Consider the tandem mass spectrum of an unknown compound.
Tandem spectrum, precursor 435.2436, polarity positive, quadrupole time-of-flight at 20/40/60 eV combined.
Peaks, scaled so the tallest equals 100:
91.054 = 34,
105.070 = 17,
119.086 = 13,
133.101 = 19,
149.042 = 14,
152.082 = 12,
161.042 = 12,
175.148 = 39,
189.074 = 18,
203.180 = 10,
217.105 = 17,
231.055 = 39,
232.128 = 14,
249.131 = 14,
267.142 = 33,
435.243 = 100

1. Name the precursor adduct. [M+H]+
2. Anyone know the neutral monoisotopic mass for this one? 434.2352
3. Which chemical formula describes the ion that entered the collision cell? C22H35N4O3S+
4. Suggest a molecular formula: C22H34N4O3S
5. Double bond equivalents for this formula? 8
6. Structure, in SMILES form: CC(C)c1cc(C(C)C)c(S(=O)(=O)NCc2nnc(C3CCOC3)[nH]2)c(C(C)C)c1
